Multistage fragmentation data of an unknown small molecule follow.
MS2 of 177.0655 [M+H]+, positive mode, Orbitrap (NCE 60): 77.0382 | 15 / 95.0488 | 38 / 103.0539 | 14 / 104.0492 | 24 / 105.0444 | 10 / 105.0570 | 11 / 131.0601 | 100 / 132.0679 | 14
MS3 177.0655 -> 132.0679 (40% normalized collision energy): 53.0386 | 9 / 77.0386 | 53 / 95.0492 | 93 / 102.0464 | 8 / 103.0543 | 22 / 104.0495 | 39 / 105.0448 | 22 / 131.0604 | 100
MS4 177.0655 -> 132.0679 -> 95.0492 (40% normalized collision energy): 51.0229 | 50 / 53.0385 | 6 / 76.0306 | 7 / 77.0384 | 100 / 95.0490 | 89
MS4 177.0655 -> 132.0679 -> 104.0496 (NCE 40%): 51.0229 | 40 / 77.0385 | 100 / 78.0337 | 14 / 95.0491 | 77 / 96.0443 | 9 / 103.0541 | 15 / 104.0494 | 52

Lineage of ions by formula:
C9H9N2O2+ -(CHO2)-> C8H8N2+ -(CH2N)-> C7H6N+
formula: C9H8N2O2
name: 2-(1H-indazol-6-yl)acetic acid
smiles: O=C(O)Cc1ccc2cn[nH]c2c1
